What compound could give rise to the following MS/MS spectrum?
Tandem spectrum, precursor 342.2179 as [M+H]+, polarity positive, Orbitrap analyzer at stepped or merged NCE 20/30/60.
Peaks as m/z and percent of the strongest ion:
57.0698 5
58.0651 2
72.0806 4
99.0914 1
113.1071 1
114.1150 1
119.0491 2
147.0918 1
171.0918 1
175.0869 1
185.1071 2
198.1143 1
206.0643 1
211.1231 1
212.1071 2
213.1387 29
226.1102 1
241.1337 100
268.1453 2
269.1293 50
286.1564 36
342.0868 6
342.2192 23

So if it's [M+H]+, the molecule itself is 342.2179 - 1.0073 = 341.2106 Da.
Formula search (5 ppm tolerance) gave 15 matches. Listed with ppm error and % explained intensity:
C12H29ClFN7O 0.0 ppm, 83%
C11H29FN7O2P +0.5 ppm, 97%
C20H27N3O2 +0.9 ppm, 100%
Taking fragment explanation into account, C20H27N3O2 ranks highest (+0.9 ppm; RDBE 9).
Fragment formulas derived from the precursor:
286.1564 C16H20N3O2+, loss of butene (C4H8)
269.1293 C16H17N2O2+, loss of C4H11N
241.1337 C15H17N2O+, loss of C5H11NO
213.1387 C14H17N2+, loss of C6H11NO2
57.0698 C4H9+, loss of C16H19N3O2; butyl cation
Portions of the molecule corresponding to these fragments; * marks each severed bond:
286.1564 *NC(=O)CN1C(=O)C2CCCC2=Nc2cc(C)c(C)cc21
269.1293 *C(=O)CN1C(=O)C2CCCC2=Nc2cc(C)c(C)cc21
241.1337 *CN1C(=O)C2CCCC2=Nc2cc(C)c(C)cc21
57.0698 *C(C)(C)C
Identified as Cc1cc2c(cc1C)N(CC(=O)NC(C)(C)C)C(=O)C1CCCC1=N2 (molecular formula C20H27N3O2).
Stereoisomers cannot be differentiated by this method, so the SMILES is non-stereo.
